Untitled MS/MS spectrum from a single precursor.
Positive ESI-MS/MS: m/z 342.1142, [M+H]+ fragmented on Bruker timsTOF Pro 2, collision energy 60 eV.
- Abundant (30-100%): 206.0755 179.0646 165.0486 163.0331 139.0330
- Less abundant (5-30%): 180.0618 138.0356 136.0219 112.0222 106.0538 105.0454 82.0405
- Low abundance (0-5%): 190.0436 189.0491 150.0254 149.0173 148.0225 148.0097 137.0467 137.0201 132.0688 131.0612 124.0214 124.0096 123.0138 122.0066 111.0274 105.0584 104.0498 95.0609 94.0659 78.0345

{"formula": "C15H15N7OS", "smiles": "Cc1nc(NC(C)c2nnc3c(=O)[nH]ccn23)c2c(C)csc2n1"}
